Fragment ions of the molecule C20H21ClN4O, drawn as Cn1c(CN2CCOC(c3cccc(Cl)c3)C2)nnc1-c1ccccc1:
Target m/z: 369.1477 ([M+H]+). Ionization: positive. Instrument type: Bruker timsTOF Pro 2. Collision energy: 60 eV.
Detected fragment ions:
{"peaks": [[103.055,48],[125.016,81],[128.063,20],[130.066,64],[139.032,25],[144.082,27],[145.089,29],[151.019,15],[160.088,100],[180.058,63],[210.069,23]]}
Collision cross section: 186.7
